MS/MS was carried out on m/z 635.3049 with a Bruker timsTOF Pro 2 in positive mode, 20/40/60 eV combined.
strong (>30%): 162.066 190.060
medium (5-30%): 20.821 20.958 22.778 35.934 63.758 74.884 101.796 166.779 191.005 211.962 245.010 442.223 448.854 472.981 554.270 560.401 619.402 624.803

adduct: [2M+H]+
neutral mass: 317.1488
formula: C15H19N5O3
precursor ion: C30H39N10O6+
fragments: 162.066 C8H8N3O+
groups: amide; imide; nitrile; urea
smiles: Cc1nn(CC(=O)NC(=O)NC2CCCC2)c(=O)c(C#N)c1C
